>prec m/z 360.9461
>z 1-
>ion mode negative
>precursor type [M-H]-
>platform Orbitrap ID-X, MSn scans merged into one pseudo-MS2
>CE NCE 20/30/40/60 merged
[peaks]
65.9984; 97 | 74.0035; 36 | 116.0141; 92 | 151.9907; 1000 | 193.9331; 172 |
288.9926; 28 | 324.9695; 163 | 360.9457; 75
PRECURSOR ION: C14H9Cl4N2O-
NEUTRAL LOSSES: ClH (hydrogen chloride) to 324.9695
FORMULA: C14H10Cl4N2O
SMILES: CC(=NNc1c(Cl)cc(Cl)cc1Cl)c1cc(Cl)ccc1O
NAME: Mitochondrial Fusion Promoter M1
